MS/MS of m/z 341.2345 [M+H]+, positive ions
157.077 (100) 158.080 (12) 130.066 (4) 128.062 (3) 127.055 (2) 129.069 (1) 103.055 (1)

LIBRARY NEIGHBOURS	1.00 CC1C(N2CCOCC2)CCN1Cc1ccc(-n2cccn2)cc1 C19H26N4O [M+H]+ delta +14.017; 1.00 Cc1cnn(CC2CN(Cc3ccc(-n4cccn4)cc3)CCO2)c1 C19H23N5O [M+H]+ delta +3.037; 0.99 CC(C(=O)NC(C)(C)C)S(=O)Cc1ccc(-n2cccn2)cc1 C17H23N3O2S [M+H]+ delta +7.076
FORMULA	C20H28N4O
FRAGMENTS	157.077 C10H9N2+; 130.066 C9H8N+; 128.062 C10H8+
GROUPS	tertiary amine, benzene ring, piperidine, morpholine, pyrazole
SMILES	C1COCCN1CC1CCN(Cc2ccc(-n3cccn3)cc2)CC1
NAME	4-[(1-{[4-(1H-pyrazol-1-yl)phenyl]methyl}piperidin-4-yl)methyl]morpholine
INSTRUMENT	Bruker timsTOF Pro 2
COLLISION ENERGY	40 eV
CCS	184.5
